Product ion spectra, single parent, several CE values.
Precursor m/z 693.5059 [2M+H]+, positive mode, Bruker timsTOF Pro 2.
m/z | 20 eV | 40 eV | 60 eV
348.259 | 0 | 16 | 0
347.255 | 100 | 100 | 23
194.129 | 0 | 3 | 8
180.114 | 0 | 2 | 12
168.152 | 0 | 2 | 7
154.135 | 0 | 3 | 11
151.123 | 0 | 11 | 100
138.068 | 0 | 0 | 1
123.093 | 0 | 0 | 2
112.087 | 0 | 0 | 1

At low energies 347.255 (C18H31N6O+) dominates the spectrum; 151.123 (C9H15N2+) does so at high energies.
For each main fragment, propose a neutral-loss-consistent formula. 347.255 C18H31N6O+, 180.114 C9H14N3O+, 154.135 C8H16N3+, 151.123 C9H15N2+. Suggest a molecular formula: C18H30N6O. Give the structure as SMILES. Cc1nn(C)c(C)c1CC(C)NC(=O)Nc1c(C)nn(C(C)C)c1C.
